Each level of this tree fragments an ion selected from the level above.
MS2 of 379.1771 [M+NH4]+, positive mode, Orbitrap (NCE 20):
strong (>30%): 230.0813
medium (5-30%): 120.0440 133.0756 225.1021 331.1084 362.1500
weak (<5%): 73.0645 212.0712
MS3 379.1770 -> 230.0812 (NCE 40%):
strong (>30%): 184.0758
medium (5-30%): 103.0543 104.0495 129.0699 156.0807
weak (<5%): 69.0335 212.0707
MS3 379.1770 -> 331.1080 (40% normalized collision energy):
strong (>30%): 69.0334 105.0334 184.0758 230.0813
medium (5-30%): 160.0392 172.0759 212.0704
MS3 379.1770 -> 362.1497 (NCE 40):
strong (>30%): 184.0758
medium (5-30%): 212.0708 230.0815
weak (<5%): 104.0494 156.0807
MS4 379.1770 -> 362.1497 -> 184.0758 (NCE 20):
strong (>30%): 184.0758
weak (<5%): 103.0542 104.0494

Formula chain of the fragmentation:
C21H23N4O3+ -(CH8N2)-> C20H15N2O3+
C21H23N4O3+ -(H3N)-> C21H20N3O3+ -(C9H10N2O2)-> C12H10NO+
- Formula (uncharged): C21H19N3O3
- Structure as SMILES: c1(C2CC2)oc(-c2ccccc2)nc1C(=O)Nc1cccc(C(=O)NC)c1
